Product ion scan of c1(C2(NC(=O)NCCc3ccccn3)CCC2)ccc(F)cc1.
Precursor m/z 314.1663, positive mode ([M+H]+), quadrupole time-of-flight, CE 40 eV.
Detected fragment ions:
94.065 (12, C6H8N+), 101.039 (4, C8H5+), 106.065 (100, C7H8N+), 109.045 (21, C7H6F+), 121.045 (43, C8H6F+), 123.092 (19, C7H11N2+), 129.070 (4, C10H9+), 149.074 (54)
CCS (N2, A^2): 173.5
